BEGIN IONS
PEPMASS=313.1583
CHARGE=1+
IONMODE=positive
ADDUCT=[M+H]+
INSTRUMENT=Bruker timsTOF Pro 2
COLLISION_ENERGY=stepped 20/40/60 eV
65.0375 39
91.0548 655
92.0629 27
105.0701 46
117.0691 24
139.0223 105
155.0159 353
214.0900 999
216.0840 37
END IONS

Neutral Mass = 312.1508
Fragments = 214.0900 C10H16NO2S+; 155.0159 C7H7O2S+; 139.0223 C7H7OS+; 91.0548 C7H7+
Formula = C15H24N2O3S
Rdbe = 5
Smiles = Cc1ccc(S(=O)(=O)CC(C)NC(=O)NC(C)(C)C)cc1
Name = 3-tert-butyl-1-[1-(4-methylbenzenesulfonyl)propan-2-yl]urea
